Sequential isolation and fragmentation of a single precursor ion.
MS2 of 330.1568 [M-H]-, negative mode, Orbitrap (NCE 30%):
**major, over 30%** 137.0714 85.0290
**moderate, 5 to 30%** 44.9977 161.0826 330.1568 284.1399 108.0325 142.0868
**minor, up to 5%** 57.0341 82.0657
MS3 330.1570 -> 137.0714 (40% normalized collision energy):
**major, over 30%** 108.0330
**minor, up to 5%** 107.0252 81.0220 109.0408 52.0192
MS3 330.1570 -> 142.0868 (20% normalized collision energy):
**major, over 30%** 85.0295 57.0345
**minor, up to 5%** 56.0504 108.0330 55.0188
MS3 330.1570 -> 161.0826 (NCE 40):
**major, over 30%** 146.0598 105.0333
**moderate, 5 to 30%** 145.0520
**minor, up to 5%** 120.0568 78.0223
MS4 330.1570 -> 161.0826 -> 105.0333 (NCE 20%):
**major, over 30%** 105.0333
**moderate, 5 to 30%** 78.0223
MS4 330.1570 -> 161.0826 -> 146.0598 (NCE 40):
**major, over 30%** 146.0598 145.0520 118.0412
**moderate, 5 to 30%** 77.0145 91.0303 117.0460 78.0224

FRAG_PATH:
C16H20N5O3- -(C9H11N3O2)-> C7H9N2O-
C16H20N5O3- -(C9H8N4O)-> C7H12NO2-
C16H20N5O3- -(C8H11NO3)-> C8H9N4- -(CH3)-> C7H6N4-
FORMULA	C16H21N5O3
SMILES	Cc1nn(C)c2ncc(NC(=O)N3CCOC4(CCOC4)C3)cc12
